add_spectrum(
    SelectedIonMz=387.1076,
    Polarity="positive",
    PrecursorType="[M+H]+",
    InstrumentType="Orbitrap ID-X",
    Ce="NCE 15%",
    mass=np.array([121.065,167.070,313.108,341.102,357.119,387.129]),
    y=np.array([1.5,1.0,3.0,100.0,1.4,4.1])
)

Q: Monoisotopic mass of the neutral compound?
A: 386.1002
Q: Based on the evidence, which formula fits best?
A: C20H18O8
Q: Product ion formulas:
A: 341.102 C19H17O6+
Q: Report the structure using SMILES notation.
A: COc1cc(-c2ccc(O)cc2)c(OC)c(O)c1C1=CC(=O)OC1CC(=O)O
Q: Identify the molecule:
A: Terphenolide
